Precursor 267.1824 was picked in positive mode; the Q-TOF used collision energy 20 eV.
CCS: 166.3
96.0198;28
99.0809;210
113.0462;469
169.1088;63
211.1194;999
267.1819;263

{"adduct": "[M+H]+", "candidate_formulas": "C11H27N2O3P (-3.0 ppm), C13H22N4O2 (+3.2 ppm), C12H27ClN2O2 (-3.7 ppm), C10H26N4O2S (-9.5 ppm); 7 CHNOPSFCl formulas within 10 ppm", "formula": "C13H22N4O2", "smiles": "CC1(NC(=O)c2ncn(C(C)(C)C)n2)CCCOC1"}
